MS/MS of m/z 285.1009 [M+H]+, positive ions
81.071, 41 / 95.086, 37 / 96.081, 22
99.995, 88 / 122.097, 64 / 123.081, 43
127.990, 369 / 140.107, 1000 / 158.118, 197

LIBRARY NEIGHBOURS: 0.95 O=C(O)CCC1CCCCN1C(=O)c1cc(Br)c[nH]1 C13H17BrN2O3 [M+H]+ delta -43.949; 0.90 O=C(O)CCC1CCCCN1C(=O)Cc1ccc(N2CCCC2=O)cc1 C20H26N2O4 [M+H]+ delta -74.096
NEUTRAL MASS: 284.0928
FORMULA: C13H17ClN2O3
FRAGMENTS: 158.118 C8H16NO2+; 140.107 C8H14NO+; 127.990 C5H3ClNO+; 122.097 C8H12N+; 99.995 C4H3ClN+
SMILES: O=C(O)CCC1CCCCN1C(=O)c1cc(Cl)c[nH]1
INSTRUMENT: Bruker timsTOF Pro 2
COLLISION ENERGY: 40 eV
CCS: 162.3
